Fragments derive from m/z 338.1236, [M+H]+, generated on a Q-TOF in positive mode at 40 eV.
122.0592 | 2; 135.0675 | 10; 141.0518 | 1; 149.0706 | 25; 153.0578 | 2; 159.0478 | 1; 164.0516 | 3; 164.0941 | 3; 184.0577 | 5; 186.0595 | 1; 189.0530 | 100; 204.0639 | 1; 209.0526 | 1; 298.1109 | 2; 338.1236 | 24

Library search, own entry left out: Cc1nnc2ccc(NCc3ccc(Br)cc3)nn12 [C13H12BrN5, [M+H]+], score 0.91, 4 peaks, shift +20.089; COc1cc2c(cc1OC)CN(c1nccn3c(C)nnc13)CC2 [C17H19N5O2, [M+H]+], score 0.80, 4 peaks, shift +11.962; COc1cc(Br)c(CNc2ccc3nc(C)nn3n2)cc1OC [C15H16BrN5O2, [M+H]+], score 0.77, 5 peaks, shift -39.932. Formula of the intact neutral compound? C15H14F3N5O. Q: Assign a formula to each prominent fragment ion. 189.0530 C9H8F3O+, 184.0577 C9H8F2NO+. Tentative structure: COc1ccc(CNc2ccc3nc(C)nn3n2)c(C(F)(F)F)c1.
